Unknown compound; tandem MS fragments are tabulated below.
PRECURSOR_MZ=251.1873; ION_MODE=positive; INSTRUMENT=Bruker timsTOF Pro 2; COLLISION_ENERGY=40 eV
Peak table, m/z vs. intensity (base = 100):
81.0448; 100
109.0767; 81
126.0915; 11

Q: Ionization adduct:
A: [M+H]+
Q: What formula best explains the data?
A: C13H22N4O
Q: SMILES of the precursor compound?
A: CCn1nccc1CNC(C)CN1CCCC1=O
Q: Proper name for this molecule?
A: 1-(2-{[(1-ethyl-1H-pyrazol-5-yl)methyl]amino}propyl)pyrrolidin-2-one
